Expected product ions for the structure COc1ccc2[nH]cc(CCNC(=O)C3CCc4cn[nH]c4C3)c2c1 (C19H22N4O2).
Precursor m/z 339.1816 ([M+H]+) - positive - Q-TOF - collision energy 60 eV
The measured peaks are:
dominant, >30%: 121.0769 130.0661 131.0736 143.0740 159.0688 174.0925 | intermediate, 5-30%: 77.0394 94.0656 115.0548 142.0662 158.0610 | minor, <5%: 81.0452
CCS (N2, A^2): 175.6
